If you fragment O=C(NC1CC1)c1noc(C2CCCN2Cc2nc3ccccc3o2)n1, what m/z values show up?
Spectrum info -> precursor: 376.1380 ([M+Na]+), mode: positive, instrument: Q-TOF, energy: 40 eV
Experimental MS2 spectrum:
65.038 | 0.03
77.038 | 0.02
82.062 | 0.02
82.066 | 0.08
120.044 | 0.04
132.045 | 0.87
176.045 | 0.04
201.104 | 1.00
202.098 | 0.05
CCS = 189.2
